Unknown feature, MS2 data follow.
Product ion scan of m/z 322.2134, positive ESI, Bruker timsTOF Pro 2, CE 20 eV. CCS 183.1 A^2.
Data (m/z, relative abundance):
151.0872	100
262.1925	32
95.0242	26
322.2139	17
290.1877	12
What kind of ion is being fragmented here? [M+H]+. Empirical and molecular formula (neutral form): C17H27N3O3. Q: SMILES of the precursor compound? COC(=O)C1(NC(=O)c2cnn(C(C)(C)C)c2)CCC(C)CC1.
